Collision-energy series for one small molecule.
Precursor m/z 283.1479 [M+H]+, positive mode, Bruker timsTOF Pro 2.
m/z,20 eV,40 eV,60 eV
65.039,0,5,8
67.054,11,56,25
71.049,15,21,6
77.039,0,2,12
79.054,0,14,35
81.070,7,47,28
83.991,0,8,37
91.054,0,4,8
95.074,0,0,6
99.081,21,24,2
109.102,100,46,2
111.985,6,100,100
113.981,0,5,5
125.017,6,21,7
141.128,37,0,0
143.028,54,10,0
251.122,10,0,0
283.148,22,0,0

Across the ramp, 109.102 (C8H13+) is the base peak at the low end and 111.985 (C4H2NOS+) at the high end.
{"fragments": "251.122 C13H19N2OS+, 143.028 C5H7N2OS+, 141.128 C9H17O+, 125.017 C5H5N2S+, 111.985 C4H2NOS+, 109.102 C8H13+, 99.081 C6H11O+, 83.991 C3H2NS+", "formula": "C14H22N2O2S", "smiles": "CCC1(CC)C(OC)CC1N(C)C(=O)c1cscn1", "name": "N-(2,2-diethyl-3-methoxycyclobutyl)-N-methyl-1,3-thiazole-4-carboxamide"}
